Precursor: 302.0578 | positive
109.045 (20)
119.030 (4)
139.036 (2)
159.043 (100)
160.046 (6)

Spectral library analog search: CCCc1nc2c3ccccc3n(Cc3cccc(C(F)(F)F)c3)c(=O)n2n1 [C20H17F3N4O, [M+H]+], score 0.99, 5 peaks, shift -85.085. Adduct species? [M+H]+. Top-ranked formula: C12H10F3N3OS. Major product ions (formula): 159.043 C8H6F3+; 119.030 C8H4F+. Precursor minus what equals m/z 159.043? C4H5N3OS. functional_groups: amide, benzene ring, trifluoromethyl. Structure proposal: CN(Cc1cccc(C(F)(F)F)c1)C(=O)c1cnsn1. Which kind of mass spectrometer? Bruker timsTOF Pro 2. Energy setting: stepped 20/40/60 eV. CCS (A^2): 161.7.
